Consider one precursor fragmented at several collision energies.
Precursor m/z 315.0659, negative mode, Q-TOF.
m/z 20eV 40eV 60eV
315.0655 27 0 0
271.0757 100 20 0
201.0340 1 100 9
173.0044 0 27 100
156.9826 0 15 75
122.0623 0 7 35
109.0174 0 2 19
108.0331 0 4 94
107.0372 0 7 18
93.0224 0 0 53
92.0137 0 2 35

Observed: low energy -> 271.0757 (C11H15N2O4S-) base peak; high energy -> 173.0044 (C5H5N2O3S-) base peak.
1. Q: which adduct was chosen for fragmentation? [M-H]-
2. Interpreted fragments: 271.0757 C11H15N2O4S-; 201.0340 C7H9N2O3S-; 173.0044 C5H5N2O3S-; 122.0623 C7H8NO-; 93.0224 C5H3NO-; 92.0137 C5H2NO-
3. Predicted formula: C12H16N2O6S
4. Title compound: 4-[(6-ethoxypyridin-3-yl)sulfonyl]morpholine-2-carboxylic acid
5. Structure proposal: CCOc1ccc(S(=O)(=O)N2CCOC(C(=O)O)C2)cn1
